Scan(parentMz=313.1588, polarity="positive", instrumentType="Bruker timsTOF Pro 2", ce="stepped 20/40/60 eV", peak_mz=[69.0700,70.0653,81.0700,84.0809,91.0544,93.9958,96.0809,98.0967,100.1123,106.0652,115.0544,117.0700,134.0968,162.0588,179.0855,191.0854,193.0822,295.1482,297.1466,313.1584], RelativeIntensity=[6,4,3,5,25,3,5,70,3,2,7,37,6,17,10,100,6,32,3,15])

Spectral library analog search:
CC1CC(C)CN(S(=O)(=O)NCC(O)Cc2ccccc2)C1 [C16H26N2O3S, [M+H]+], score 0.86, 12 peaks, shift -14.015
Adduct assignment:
[M+H]+
Provide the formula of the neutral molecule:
C15H24N2O3S
Product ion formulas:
295.1482 C15H23N2O2S+, 117.0700 C9H9+, 98.0967 C6H12N+
Top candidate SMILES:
C(NS(=O)(=O)N1CCCC(C)C1)C(O)Cc1ccccc1
